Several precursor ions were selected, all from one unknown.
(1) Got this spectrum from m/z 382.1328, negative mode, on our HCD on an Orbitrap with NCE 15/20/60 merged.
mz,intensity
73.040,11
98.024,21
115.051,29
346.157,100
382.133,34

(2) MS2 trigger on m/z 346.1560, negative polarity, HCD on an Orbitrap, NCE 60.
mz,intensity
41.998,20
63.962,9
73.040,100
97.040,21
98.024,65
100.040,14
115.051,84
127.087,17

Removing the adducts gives 347.1634 from 382.1328 as [M+Cl]-, 347.1633 from 346.1560 as [M-H]-.
{"formula": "C18H22FN3O3", "fragments": "from the [M-H]- precursor, 127.087 C6H11N2O-, 115.051 C4H7N2O2-, 98.024 C4H4NO2-, 97.040 C4H5N2O-, 41.998 CNO-", "smiles": "C(Cc1c[nH]c2cc(F)ccc12)(NC(C)=O)C(=O)N1CCC(CO)C1"}
